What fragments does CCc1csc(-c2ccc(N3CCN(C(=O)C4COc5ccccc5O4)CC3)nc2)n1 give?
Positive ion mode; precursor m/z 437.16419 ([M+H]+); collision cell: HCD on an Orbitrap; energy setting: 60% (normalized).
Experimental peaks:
strong (>30%): 98.05998 135.04407 232.09034 275.13266
medium (5-30%): 55.01780 79.05415 107.04910 205.06688 206.07512 218.07483
weak (<5%): 230.07475 258.10602
